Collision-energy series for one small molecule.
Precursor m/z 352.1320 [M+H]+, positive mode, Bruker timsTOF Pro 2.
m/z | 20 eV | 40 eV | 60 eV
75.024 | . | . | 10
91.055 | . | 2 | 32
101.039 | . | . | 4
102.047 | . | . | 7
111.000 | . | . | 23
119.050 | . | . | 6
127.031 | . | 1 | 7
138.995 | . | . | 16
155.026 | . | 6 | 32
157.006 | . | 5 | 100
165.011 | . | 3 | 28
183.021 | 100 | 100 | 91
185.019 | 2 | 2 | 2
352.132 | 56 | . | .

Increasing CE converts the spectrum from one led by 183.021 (C9H8ClO2+) to one led by 157.006 (C7H6ClO2+).
For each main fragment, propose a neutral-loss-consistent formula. 183.021 C9H8ClO2+; 165.011 C9H6ClO+; 157.006 C7H6ClO2+; 155.026 C8H8ClO+; 138.995 C7H4ClO+; 111.000 C6H4Cl+; 91.055 C7H7+; 75.024 C6H3+
Based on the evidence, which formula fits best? C18H22ClNO4
Common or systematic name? 1-[(8-chloro-2,3-dihydro-1,4-benzodioxin-6-yl)methyl]-octahydro-1H-indole-2-carboxylic acid
Inferred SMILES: O=C(O)C1CC2CCCCC2N1Cc1cc(Cl)c2c(c1)OCCO2
